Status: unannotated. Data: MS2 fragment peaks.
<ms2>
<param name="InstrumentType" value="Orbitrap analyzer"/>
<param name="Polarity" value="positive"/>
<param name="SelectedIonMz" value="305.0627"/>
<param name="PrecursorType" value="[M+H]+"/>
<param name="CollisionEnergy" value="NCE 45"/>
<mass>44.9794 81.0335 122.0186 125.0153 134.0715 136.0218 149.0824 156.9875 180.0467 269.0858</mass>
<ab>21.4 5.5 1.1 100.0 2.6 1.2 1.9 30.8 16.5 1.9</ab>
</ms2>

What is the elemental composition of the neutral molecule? C14H13ClN4S. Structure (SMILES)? Cc1cc(C)n2c(SCc3ccccc3Cl)nnc2n1.
